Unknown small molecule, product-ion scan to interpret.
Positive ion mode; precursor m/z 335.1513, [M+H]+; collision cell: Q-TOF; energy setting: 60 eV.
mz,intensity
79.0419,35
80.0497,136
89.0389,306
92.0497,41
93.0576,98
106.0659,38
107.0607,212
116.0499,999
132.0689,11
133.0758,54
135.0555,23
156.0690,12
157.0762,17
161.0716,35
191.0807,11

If [M+H]+ is correct, the neutral compound is 335.1513 - 1.0073 = 334.1440 Da.
Formula: C19H18N4O2, +3.1 ppm, RDBE 13 (one of 55 candidates at 10 ppm).
Identify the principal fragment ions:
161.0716 C9H9N2O+, loss of C10H10N2O
133.0758 C8H9N2+, loss of C11H10N2O2
116.0499 C8H6N+, loss of C11H13N3O2
107.0607 C6H7N2+, loss of C13H12N2O2
106.0659 C7H8N+, loss of C12H11N3O2
93.0576 C6H7N+, loss of C13H12N3O2
92.0497 C6H6N+, loss of C13H13N3O2
89.0389 C7H5+, loss of C12H14N4O2
80.0497 C5H6N+, loss of C14H13N3O2
What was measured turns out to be N#Cc1cccc(CN2C(=O)CCC2C(=O)NCc2ccncc2)c1, i.e. C19H18N4O2.
